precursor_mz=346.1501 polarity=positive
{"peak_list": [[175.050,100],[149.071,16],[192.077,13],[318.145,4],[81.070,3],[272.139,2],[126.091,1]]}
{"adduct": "[M+H]+", "neutral_mass": "345.1437", "formula": "C16H19N5O4", "fragments": "81.070 C6H9+", "smiles": "COc1ccc(C(=O)NC2CCC(C(=O)O)CC2)cc1-n1cnnn1", "instrument": "Orbitrap ID-X", "collision_energy": "NCE 15"}
